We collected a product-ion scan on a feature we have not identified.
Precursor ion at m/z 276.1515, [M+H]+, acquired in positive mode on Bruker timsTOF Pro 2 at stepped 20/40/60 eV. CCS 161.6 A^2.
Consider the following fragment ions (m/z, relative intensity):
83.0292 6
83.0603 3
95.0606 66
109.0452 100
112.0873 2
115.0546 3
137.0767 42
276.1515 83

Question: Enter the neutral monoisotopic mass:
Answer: 275.1434
Question: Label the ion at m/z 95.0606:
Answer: C5H7N2+
Question: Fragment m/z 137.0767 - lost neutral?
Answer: C6H9N3O
Question: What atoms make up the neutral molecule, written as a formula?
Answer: C15H18FN3O
Question: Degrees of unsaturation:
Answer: 8
Question: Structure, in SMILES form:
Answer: Cn1ccnc1CNC(=O)C(C)(C)c1ccccc1F
